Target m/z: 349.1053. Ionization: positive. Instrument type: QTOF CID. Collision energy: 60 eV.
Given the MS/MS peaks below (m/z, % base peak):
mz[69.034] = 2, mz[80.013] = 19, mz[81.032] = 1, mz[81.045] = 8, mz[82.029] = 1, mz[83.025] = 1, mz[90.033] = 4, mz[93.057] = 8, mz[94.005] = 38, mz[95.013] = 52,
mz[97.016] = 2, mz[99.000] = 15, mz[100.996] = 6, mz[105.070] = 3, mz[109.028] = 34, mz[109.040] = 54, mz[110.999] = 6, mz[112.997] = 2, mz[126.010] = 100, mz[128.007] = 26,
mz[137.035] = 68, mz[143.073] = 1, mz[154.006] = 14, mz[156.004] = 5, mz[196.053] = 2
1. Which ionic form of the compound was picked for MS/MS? [M+H]+
2. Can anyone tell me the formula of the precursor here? C16H18ClN4O3+
3. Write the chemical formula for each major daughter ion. 137.035 C6H5N2O2+, 126.010 C6H5ClN+, 109.040 C5H5N2O+
4. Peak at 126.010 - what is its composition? C6H5ClN+
5. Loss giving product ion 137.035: C10H13ClN2O
6. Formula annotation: C16H17ClN4O3
7. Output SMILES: Cn1nc(C(=O)NCCCC(=O)Nc2ccc(Cl)cc2)ccc1=O
